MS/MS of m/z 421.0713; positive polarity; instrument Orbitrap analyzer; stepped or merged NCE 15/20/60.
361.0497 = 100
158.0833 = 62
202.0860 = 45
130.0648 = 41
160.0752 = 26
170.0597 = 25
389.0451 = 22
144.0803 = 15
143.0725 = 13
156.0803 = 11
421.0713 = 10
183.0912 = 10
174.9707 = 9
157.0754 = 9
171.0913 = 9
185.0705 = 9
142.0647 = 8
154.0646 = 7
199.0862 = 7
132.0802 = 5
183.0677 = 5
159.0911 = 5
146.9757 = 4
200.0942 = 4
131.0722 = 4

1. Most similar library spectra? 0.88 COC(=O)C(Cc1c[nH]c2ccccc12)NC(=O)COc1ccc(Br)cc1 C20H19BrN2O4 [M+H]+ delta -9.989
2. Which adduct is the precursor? [M+H]+
3. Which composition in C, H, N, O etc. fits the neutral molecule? C20H18Cl2N2O4
4. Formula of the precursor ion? C20H19Cl2N2O4+
5. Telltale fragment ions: 130.0648 = indolylmethyl (quinolinium)
6. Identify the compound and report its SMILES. COC(=O)C(Cc1c[nH]c2ccccc12)NC(=O)COc1ccc(Cl)cc1Cl
